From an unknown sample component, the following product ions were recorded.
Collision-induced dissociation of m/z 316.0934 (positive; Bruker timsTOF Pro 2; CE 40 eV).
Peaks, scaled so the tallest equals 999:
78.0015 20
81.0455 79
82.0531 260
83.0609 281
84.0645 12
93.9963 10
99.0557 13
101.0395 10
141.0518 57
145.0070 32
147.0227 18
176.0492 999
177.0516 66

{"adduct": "[M+H]+", "formula": "C13H15F2N3O2S", "smiles": "CC(c1ccc(F)c(F)c1)N(C)S(=O)(=O)c1cn(C)cn1"}
